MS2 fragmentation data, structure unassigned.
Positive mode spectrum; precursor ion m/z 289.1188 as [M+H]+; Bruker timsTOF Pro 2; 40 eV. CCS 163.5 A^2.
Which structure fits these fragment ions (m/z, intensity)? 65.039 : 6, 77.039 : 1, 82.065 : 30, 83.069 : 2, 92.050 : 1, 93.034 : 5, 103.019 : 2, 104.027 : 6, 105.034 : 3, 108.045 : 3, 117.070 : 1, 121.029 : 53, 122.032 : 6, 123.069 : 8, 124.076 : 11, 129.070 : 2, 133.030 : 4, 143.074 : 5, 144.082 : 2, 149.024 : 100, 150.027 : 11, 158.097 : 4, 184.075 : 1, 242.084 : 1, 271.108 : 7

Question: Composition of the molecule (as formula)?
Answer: C15H16N2O4
Question: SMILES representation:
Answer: Cc1noc(C)c1CCNC(=O)c1cccc(C(=O)O)c1
Question: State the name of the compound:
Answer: 3-{[2-(3,5-dimethyl-1,2-oxazol-4-yl)ethyl]carbamoyl}benzoic acid
